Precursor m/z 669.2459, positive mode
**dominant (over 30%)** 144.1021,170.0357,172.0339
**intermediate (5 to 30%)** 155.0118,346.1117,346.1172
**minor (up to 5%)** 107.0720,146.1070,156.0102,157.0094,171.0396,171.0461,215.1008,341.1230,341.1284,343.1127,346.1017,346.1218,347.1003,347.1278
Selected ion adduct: [2M+Na]+
Neutral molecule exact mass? 323.1270
Give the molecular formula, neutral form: C18H17N3O3
What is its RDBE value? 12
Assigned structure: COc1cccc(C(=O)NCCc2coc(-c3ccccc3)n2)n1
Instrument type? Bruker timsTOF Pro 2
Which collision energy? 60 eV
Collision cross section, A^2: 253.7
